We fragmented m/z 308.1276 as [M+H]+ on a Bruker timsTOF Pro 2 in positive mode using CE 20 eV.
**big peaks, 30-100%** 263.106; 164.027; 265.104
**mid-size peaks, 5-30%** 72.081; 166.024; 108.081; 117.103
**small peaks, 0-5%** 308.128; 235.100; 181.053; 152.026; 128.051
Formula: C14H18ClN5O
Precursor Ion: C14H19ClN5O+
Fragments: 263.106 C13H16ClN4+; 117.103 C5H13N2O+; 72.081 C4H10N+
Smiles: CCC(C)(NCc1cn(-c2ccc(Cl)cc2)nn1)C(N)=O
